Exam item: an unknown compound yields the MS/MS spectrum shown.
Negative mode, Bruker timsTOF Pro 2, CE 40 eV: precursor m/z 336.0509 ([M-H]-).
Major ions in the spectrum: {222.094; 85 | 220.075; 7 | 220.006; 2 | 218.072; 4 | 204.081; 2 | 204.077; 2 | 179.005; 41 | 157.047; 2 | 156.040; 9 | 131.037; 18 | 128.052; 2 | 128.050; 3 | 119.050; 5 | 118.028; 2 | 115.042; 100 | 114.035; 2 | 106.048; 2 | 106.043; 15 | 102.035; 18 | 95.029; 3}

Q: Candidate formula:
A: C16H13F2NO3S
Q: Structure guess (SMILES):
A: N#Cc1cccc(CS(=O)(=O)Cc2cccc(OC(F)F)c2)c1
Q: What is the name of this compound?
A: 3-({[3-(difluoromethoxy)phenyl]methanesulfonyl}methyl)benzonitrile
